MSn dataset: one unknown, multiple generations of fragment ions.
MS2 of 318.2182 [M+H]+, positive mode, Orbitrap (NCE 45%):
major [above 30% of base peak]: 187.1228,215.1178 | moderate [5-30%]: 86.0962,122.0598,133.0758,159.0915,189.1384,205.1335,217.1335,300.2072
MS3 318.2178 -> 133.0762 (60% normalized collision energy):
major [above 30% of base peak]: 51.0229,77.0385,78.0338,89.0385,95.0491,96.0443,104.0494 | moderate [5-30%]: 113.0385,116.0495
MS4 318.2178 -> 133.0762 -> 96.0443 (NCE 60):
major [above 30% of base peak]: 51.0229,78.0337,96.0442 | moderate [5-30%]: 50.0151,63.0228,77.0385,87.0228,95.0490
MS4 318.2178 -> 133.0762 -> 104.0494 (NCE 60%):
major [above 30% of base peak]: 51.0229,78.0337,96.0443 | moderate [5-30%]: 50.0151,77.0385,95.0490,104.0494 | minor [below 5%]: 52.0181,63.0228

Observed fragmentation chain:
C18H28N3O2+ -(C10H19NO2)-> C8H9N2+ -(CH3N)-> C7H6N+
Empirical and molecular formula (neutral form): C18H27N3O2. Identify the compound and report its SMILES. CC(O)c1cccc(N2CCC(C(=O)N3CCCCC3)CC2)n1.
